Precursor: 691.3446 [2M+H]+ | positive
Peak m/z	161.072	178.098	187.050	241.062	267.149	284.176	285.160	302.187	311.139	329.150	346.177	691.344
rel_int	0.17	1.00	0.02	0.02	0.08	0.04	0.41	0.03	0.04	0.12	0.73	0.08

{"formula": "C18H23N3O4", "fragments": "346.177 C18H24N3O4+; 329.150 C18H21N2O4+; 311.139 C18H19N2O3+; 285.160 C17H21N2O2+; 284.176 C17H22N3O+; 267.149 C17H19N2O+; 178.098 C9H12N3O+; 161.072 C9H9N2O+", "smiles": "NC(=O)N1CCc2ccc(NC(=O)C3(C(=O)O)CCCCCC3)cc21", "instrument": "Bruker timsTOF Pro 2", "collision_energy": "20/40/60 eV combined", "ccs": "266.6"}
